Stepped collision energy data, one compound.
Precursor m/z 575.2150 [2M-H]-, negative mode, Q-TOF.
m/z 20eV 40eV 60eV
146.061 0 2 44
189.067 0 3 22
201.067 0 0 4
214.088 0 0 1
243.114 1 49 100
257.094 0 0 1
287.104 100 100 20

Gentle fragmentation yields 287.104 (C15H15N2O4-) as the main ion, while stronger fragmentation makes 243.114 (C14H15N2O2-) the main ion.
Write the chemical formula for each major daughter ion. 287.104 C15H15N2O4-; 243.114 C14H15N2O2-; 189.067 C10H9N2O2-; 146.061 C9H8NO-. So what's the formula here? C15H16N2O4. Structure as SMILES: O=C1CCc2cc(C(=O)N3CCC(C(=O)O)C3)ccc2N1.
